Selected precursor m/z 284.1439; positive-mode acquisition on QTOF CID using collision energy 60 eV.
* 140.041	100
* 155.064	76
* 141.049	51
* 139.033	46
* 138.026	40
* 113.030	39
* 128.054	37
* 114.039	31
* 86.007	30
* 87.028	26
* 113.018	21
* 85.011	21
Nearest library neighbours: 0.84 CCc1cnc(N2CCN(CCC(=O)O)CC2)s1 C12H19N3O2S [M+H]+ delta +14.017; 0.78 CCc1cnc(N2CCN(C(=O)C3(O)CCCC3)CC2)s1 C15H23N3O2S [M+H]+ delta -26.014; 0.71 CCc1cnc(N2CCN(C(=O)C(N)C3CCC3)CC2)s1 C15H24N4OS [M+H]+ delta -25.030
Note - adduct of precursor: [M+H]+
What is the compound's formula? C13H21N3O2S
What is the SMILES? CCc1cnc(N2CCN(CCCC(=O)O)CC2)s1
